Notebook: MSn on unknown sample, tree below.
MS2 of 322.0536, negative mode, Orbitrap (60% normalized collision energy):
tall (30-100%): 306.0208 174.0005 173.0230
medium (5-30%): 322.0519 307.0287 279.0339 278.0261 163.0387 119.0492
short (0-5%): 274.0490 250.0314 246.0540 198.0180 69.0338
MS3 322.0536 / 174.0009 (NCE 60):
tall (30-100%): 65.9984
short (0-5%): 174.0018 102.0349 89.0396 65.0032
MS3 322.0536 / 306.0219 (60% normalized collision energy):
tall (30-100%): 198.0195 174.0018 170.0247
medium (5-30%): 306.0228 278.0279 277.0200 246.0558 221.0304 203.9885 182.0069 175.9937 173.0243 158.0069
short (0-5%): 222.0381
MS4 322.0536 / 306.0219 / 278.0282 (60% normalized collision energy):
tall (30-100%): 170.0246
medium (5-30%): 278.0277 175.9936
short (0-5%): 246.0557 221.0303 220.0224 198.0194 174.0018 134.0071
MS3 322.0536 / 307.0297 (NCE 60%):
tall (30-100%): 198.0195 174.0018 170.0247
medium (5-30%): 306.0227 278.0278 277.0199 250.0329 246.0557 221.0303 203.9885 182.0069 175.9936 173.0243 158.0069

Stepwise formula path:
C18H12NO3S-, minus CH4 gives C17H8NO3S-, minus CO gives C16H8NO2S-
C18H12NO3S-, minus CH3 gives C17H9NO3S-
Which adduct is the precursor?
[M-H]-
From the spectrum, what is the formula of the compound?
C18H13NO3S
Any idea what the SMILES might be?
CCc1cc2c(=O)c(-c3nc4ccccc4s3)coc2cc1O
